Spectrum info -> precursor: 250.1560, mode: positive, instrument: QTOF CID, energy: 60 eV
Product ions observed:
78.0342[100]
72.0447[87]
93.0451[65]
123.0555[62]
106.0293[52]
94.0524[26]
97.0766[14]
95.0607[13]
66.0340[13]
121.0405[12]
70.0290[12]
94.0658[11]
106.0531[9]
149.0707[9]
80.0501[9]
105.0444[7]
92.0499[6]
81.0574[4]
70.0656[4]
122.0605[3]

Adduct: [M+H]+
Formula: C13H19N3O2
Groups: amide; pyridine
Smiles: CC(C)CC(=O)Nc1ccc(C(=O)N(C)C)cn1
